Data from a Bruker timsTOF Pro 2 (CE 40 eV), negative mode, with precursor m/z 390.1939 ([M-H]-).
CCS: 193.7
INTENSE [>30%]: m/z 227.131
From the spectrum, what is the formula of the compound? C22H25N5O2. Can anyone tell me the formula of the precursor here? C22H24N5O2-. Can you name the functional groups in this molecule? alcohol, urea, benzene ring, piperidine. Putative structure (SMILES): n1[nH]c(-c2ccccc2)nc1C1CCCN(C(=O)NCc2cccc(CO)c2)C1.
